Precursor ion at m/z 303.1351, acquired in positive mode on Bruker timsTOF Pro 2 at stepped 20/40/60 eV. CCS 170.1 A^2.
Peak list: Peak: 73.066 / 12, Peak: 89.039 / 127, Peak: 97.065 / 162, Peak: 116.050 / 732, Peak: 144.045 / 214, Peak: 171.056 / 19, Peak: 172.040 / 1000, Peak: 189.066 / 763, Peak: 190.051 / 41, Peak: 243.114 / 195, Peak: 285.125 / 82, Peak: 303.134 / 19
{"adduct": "[M+H]+", "fragments": "243.114 C14H15N2O2+, 189.066 C10H9N2O2+, 172.040 C10H6NO2+, 144.045 C9H6NO+, 116.050 C8H6N+", "formula": "C16H18N2O4", "rdbe": "9", "groups": "carboxylic acid; amide; benzene ring", "smiles": "CCC(C)(CC(=O)O)NC(=O)c1coc(-c2ccccc2)n1"}
